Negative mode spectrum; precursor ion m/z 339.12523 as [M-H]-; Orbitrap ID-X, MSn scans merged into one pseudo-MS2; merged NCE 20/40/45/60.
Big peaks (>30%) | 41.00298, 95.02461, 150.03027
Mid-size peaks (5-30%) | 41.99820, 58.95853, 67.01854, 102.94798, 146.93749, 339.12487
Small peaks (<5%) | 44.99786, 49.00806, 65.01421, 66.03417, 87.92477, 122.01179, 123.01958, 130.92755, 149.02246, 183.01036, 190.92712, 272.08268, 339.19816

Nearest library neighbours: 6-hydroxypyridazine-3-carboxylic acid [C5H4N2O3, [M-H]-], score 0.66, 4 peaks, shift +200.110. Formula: C18H17FN4O2. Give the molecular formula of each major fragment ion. 150.03027 C6H4N3O2-, 123.01958 C5H3N2O2-, 95.02461 C4H3N2O-, 66.03417 C4H4N-, 49.00806 C4H-, 41.99820 CNO-, 41.00298 C2HO-. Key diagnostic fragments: 41.99820 = cyanate. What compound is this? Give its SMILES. O=C(NCC(Cc1cccc(F)c1)n1cccc1)c1ccc(=O)[nH]n1.
